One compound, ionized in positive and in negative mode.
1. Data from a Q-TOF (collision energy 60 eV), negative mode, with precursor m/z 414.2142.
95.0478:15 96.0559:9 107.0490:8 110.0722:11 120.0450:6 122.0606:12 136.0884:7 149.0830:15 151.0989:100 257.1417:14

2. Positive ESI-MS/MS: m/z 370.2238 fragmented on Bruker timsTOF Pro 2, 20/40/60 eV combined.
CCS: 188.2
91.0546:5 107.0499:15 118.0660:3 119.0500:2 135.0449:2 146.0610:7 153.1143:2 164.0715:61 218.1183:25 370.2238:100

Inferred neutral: 369.2160 from 414.2142 as [M+HCOO]-, 369.2165 from 370.2238 as [M+H]+
1. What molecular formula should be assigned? C20H27N5O2
2. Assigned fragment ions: from the [M+HCOO]- precursor, 257.1417 C14H17N4O-, 151.0989 C7H11N4-, 149.0830 C7H9N4-, 122.0606 C7H8NO-, 110.0722 C5H8N3-
3. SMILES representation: Cc1nc2n(n1)CC(NCc1ccccc1OCC(=O)NCC1CC1)CC2
